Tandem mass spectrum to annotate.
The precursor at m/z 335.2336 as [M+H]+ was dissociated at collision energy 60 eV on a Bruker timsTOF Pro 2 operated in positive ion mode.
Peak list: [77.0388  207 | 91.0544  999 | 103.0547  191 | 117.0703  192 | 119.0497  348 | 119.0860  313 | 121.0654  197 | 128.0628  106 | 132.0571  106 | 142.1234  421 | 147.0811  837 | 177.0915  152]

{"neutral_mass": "334.2256", "precursor_ion": "C19H31N2O3+", "fragments": "147.0811 C10H11O+; 142.1234 C8H16NO+; 91.0544 C7H7+", "diagnostic_ions": "91.0544 = benzyl/tropylium; 77.0388 = phenyl", "formula": "C19H30N2O3", "rdbe": "6", "groups": "alcohol, methoxy, secondary amine, tertiary amine, benzene ring, piperidine", "smiles": "COc1cc2c(cc1CNCC1CCN(CCO)CC1)OC(C)C2", "name": "2-[4-({[(5-methoxy-2-methyl-2,3-dihydro-1-benzofuran-6-yl)methyl]amino}methyl)piperidin-1-yl]ethan-1-ol"}
